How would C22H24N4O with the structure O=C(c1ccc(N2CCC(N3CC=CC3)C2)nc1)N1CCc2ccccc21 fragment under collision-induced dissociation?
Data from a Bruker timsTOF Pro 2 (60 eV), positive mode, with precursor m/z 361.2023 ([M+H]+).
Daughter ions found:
78.0349(116) [C5H4N+] / 94.0658(127) [C6H8N+] / 106.0297(102) [C6H4NO+] / 128.0506(165) [C9H6N+] / 130.0660(98) [C9H8N+] / 131.0618(195) [C8H7N2+] / 135.0564(127) [C7H7N2O+] / 145.0772(235) [C9H9N2+] / 146.0617(137) [C9H8NO+] / 146.0848(1000) [C9H10N2+] / 149.0722(174) [C8H9N2O+] / 173.0724(143) [C10H9N2O+] / 175.0878(233) [C10H11N2O+] / 223.0882(142) [C14H11N2O+] / 292.1456(125) [C18H18N3O+]
CCS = 192.3
